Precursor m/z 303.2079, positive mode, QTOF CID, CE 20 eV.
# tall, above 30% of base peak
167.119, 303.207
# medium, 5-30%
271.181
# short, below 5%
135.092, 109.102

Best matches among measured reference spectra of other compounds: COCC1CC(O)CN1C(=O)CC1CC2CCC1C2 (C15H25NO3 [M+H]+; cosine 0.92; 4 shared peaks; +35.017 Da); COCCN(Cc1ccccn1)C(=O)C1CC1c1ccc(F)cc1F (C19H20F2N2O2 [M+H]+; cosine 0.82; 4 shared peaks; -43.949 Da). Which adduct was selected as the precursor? [M+H]+. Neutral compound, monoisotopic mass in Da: 302.1994. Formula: C18H26N2O2. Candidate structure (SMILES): COCCN(Cc1ccccn1)C(=O)CC1CC2CCC1C2.
